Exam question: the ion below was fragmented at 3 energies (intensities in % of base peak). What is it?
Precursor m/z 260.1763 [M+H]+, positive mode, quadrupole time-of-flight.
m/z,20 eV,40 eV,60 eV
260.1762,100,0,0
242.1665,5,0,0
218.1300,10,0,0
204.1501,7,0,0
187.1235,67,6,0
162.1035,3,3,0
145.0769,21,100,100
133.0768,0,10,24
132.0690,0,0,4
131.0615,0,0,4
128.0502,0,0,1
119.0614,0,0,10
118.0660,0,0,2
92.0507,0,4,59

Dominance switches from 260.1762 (C15H22N3O+) to 145.0769 (C9H9N2+) across the collision energy range.
{"fragments": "187.1235 C12H15N2+, 145.0769 C9H9N2+, 133.0768 C8H9N2+", "formula": "C15H21N3O", "name": "N-{2-[1-(propan-2-yl)-1H-1,3-benzodiazol-2-yl]ethyl}propanamide", "smiles": "CCC(=O)NCCc1nc2ccccc2n1C(C)C"}
